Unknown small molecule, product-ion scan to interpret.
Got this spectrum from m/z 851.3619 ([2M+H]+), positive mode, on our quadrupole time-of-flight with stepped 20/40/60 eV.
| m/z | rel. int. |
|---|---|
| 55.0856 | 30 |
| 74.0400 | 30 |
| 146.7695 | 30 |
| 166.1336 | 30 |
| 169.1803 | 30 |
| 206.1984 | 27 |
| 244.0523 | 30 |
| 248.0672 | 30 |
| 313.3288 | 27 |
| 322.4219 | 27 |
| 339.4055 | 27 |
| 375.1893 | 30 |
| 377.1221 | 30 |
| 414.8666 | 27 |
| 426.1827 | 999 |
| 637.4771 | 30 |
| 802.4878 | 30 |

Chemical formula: C23H27N3O3S
What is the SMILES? COc1cc2c(cc1OC)C(c1cccs1)N(C(=O)CCc1cn(C)nc1C)CC2
